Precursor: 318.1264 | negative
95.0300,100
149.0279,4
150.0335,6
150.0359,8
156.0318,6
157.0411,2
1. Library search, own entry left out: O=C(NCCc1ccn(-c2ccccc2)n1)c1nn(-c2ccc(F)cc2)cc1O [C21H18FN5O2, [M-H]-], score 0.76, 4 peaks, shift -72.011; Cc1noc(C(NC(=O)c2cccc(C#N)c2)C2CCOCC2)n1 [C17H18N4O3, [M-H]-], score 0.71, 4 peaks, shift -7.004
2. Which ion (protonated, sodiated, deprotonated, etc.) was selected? [M-H]-
3. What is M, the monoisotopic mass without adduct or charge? 319.1332
4. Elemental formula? C16H18FN3O3
5. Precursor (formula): C16H17FN3O3-
6. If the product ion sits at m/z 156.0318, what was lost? C7H13FNO2
7. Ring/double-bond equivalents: 9
8. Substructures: amide; alcohol; benzene ring; pyrazole; aryl fluoride
9. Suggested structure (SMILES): O=C(NC1CCC(O)CC1)c1nn(-c2ccccc2F)cc1O
10. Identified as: 1-(2-fluorophenyl)-4-hydroxy-N-[(1r,4r)-4-hydroxycyclohexyl]-1H-pyrazole-3-carboxamide
11. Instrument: Bruker timsTOF Pro 2
12. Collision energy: 40 eV
13. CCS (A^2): 182.0
